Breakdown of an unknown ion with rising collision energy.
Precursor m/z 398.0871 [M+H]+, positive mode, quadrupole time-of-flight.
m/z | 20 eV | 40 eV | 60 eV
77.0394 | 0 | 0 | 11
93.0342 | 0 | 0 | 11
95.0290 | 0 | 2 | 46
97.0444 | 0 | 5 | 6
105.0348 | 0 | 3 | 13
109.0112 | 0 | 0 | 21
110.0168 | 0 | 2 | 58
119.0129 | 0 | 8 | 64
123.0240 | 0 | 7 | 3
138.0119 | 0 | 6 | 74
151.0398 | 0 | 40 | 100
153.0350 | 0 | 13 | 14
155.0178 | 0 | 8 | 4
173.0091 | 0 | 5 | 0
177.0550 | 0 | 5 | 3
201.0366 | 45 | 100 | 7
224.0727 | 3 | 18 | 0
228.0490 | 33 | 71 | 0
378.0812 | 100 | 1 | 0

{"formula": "C18H17F2NO5S", "smiles": "COc1cccc(C(=O)N2CCS(=O)(=O)c3ccccc3C2)c1OC(F)F"}
